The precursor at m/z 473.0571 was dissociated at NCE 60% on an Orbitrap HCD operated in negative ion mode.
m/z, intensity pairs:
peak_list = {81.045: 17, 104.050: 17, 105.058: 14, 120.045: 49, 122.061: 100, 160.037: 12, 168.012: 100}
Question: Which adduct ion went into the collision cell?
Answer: [M-H]-
Question: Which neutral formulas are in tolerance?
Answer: C18H17F3N4O4S2 (+0.1 ppm), C21H17ClFN4O4P (-3.4 ppm), C31H13ClF2O (+4.4 ppm), C12H22ClF3N4O6S2 (+4.7 ppm); 246 CHNOPSFCl formulas within 5 ppm
Question: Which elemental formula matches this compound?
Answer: C18H17F3N4O4S2
Question: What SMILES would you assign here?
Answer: Cc1ccc(NS(=O)(=O)c2ccn(C)n2)cc1S(=O)(=O)Nc1cccc(C(F)(F)F)c1
